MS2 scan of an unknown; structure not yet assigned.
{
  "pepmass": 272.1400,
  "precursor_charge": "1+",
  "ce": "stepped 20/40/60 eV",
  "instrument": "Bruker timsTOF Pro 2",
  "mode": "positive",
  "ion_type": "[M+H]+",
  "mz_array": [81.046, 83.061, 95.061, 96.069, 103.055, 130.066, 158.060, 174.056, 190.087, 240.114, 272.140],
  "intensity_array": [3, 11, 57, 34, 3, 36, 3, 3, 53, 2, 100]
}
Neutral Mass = 271.1321
Precursor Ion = C15H18N3O2+
Fragments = 190.087 C11H12NO2+, 130.066 C9H8N+, 96.069 C5H8N2+, 95.061 C5H7N2+, 83.061 C4H7N2+
Formula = C15H17N3O2
Rdbe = 9
Groups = ester, methoxy, aniline nitrogen, benzene ring, imidazole
Smiles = COC(=O)c1ccc2c(c1)CCN2Cc1cncn1C
